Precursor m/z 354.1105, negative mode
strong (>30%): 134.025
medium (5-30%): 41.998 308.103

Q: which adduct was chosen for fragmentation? [M+HCOO]-
Which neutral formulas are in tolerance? C11H21Cl2N5O (-0.1 ppm), C10H21ClN5O2P (+0.5 ppm), C10H15N9OS (+0.9 ppm), C11H20ClF4NO2 (+1.4 ppm), C17H15N3O3 (+3.1 ppm); 19 CHNOPSFCl formulas within 5 ppm
Which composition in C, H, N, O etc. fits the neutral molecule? C17H15N3O3
Groups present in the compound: amide, benzene ring
Elucidated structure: O=C(CCn1c(=O)oc2ccccc21)NN=Cc1ccccc1
Instrument: Orbitrap ID-X, MSn scans merged into one pseudo-MS2
Which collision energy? merged NCE 15/20/40/60
